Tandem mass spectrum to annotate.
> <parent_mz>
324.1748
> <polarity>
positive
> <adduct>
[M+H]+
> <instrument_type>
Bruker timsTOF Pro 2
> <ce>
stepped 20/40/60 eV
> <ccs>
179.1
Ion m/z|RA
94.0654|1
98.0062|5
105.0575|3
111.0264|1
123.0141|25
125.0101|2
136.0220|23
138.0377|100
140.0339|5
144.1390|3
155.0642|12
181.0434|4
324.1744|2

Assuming [M+H]+, subtracting the adduct gives 324.1748 - 1.0073 = 323.1675 Da for the neutral.
The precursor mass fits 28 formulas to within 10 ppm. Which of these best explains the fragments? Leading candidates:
C16H25N3O2S +2.4 ppm, 96%
C9H22FN9OS +7.2 ppm, 82%
C11H23F2N7S -8.8 ppm, 80%
C14H24F3N3S +10.0 ppm, 80%
Best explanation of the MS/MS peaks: C16H25N3O2S (+2.4 ppm, RDBE 6).
Annotated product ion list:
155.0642 C7H11N2S+, loss of C9H15NO2
138.0377 C7H8NS+, loss of C9H18N2O2
136.0220 C7H6NS+, loss of C9H20N2O2
123.0141 C6H5NS+, loss of C10H21N2O2
98.0062 C4H4NS+, loss of C12H22N2O2
Assign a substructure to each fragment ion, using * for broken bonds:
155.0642 *NC(c1nccs1)C1CC1
138.0377 *C(c1nccs1)C1CC1
136.0220 *C(c1nccs1)C1CC1
98.0062 *C(*)c1nccs1
Final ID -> CC(C)C1OCCC1CNC(=O)NC(c1nccs1)C1CC1 | C16H25N3O2S
